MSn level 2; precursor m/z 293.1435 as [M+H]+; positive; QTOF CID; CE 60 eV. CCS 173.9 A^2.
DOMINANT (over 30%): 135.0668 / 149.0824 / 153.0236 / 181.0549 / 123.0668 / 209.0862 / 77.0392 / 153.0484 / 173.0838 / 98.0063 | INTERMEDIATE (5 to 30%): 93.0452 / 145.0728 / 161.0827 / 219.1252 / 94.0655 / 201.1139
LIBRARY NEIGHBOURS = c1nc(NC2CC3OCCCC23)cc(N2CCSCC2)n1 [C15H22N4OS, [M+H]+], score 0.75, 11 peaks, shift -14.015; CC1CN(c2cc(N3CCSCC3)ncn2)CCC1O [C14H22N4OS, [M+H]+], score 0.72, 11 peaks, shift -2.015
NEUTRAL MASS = 292.1358
FORMULA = C14H20N4OS
FRAGMENTS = 209.0862 C9H13N4S+, 181.0549 C7H9N4S+, 149.0824 C7H9N4+, 135.0668 C6H7N4+, 123.0668 C5H7N4+
SMILES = OC1CN(c2cc(N3CCSCC3)ncn2)CC12CC2
